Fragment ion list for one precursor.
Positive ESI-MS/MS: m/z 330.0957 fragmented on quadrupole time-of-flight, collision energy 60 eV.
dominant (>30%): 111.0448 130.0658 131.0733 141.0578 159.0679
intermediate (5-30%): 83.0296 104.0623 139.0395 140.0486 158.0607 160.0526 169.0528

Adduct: [M+H]+
Formula: C15H14F3NO4
Smiles: COCc1ccc(C(=O)Nc2cccc(OCC(F)(F)F)c2)o1
